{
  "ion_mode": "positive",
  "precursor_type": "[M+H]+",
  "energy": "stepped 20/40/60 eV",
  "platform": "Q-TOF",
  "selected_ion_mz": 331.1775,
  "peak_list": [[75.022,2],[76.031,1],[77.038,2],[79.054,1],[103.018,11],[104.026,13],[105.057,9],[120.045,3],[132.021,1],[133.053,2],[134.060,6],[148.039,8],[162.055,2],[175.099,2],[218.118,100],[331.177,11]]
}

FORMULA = C17H22N4O3
SMILES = CC(C)(C)CNC(=O)c1ccc(C(=O)NCCc2ncon2)cc1
